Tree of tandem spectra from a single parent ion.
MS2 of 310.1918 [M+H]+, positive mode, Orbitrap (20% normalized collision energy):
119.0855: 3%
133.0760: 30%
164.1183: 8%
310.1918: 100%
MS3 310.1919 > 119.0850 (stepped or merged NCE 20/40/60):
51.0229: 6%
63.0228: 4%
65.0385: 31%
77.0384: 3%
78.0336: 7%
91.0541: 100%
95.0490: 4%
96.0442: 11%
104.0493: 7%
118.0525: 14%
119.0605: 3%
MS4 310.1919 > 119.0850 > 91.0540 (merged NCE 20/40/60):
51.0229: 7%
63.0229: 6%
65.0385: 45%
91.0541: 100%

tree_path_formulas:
C19H24N3O+ -(C10H13N3O)-> C9H11+ -(C2H4)-> C7H7+
{"formula": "C19H23N3O", "smiles": "CCC(C(=O)N(C)C1CN(c2ccccn2)C1)c1ccccc1"}
